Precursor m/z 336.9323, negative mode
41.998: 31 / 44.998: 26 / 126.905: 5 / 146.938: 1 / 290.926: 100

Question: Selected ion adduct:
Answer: [M+HCOO]-
Question: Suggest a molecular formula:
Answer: C7H5IN2O3
Question: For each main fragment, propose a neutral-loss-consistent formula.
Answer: 290.926 C7H4IN2O3-; 126.905 I-; 41.998 CNO-
Question: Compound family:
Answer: Benzenoids > Benzene and substituted derivatives > Benzoic acids and derivatives
Question: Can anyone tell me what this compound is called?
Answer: 4-Iodo-3-nitrobenzamide
Question: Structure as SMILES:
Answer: NC(=O)c1ccc(I)c([N+](=O)[O-])c1
Question: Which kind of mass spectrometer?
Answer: Orbitrap ID-X
Question: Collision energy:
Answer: merged NCE 15/20/60
